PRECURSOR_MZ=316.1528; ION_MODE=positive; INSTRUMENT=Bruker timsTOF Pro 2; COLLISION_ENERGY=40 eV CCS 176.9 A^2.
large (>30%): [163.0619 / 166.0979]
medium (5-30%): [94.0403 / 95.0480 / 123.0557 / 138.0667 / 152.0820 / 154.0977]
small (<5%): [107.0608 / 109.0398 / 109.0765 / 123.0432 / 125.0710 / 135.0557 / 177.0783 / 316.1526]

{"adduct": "[M+H]+", "formula": "C14H17N7O2", "groups": "methoxy; aniline nitrogen; pyrimidine", "smiles": "COc1nc(C)cc(N(C)Cc2nnc3c(=O)n(C)ccn23)n1"}
